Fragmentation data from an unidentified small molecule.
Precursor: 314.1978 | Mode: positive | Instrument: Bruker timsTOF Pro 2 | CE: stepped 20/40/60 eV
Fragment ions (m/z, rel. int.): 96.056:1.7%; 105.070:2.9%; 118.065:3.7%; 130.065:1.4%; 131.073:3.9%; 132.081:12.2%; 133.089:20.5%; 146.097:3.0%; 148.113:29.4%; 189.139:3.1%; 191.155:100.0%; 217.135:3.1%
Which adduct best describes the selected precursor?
[M+H]+
From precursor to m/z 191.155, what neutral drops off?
C5H5N3O
From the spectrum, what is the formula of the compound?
C17H23N5O
Structural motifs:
aniline nitrogen; urea; benzene ring; piperazine; pyrazole
Annotation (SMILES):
Cc1cccc(N2CCN(C(=O)Nc3cnn(C)c3)CC2)c1C
